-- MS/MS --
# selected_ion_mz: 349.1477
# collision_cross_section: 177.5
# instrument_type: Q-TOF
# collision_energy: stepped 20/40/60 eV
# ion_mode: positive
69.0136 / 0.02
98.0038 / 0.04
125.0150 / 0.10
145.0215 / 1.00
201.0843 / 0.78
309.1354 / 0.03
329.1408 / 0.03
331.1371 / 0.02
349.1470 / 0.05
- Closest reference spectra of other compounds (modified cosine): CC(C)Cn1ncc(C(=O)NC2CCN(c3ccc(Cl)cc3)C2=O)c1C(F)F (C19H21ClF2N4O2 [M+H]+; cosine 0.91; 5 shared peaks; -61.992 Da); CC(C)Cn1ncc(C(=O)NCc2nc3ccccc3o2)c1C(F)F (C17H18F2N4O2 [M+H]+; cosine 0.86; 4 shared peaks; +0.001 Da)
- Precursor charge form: [M+H]+
- Formula: C17H18F2N4O2
- Assigned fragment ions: 201.0843 C9H11F2N2O+; 145.0215 C5H3F2N2O+; 125.0150 C5H2FN2O+
- Deduced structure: C1NC(=O)c2c1cccc2NC(=O)c1cnn(CC(C)C)c1C(F)F
